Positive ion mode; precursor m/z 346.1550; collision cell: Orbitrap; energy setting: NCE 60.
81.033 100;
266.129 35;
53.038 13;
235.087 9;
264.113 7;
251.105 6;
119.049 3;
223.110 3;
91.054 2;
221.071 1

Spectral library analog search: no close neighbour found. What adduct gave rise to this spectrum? [M+H]+. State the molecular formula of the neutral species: C21H19N3O2. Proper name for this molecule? N-[(FURAN-2-YL)METHYL]-2-(4-METHOXYPHENYL)-N-METHYLQUINAZOLIN-4-AMINE. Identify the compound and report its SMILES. COc1ccc(-c2nc(N(C)Cc3ccco3)c3ccccc3n2)cc1.
